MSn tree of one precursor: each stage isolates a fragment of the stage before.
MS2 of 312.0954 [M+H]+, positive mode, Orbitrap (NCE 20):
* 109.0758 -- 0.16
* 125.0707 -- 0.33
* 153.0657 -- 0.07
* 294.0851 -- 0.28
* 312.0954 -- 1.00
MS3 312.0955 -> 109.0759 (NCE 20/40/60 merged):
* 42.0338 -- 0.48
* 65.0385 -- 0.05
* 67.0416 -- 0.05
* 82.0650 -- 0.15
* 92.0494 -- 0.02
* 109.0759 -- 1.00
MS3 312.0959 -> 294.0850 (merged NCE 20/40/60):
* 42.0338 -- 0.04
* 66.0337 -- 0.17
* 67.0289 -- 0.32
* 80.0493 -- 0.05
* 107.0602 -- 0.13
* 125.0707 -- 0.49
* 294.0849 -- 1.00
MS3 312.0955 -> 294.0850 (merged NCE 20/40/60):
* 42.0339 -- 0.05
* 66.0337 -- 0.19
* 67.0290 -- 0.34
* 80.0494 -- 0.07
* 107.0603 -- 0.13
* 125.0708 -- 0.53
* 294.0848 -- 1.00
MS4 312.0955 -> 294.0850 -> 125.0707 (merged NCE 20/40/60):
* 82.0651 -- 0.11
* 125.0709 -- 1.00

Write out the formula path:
C14H13F3N3O2+ -(C8H4F3NO2)-> C6H9N2+
C14H13F3N3O2+ -(H2O)-> C14H11F3N3O+
C14H13F3N3O2+ -(H2O)-> C14H11F3N3O+
1. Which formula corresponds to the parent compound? C14H12F3N3O2
2. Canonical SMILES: Cc1cc(C)nc(C(=O)Nc2ccc(OC(F)(F)F)cc2)n1
3. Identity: 4,6-Dimethyl-N-[4-(trifluoromethoxy)phenyl]pyrimidine-2-carboxamide
